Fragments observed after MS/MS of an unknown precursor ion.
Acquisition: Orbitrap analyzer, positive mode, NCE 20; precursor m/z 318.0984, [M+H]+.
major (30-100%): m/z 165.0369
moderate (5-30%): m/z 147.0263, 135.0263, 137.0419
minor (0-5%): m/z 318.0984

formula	C17H19NOS2
smiles	CCSc1ccccc1C(=O)NCC1(c2ccsc2)CC1
name	2-(ethylsulfanyl)-N-{[1-(thiophen-3-yl)cyclopropyl]methyl}benzamide
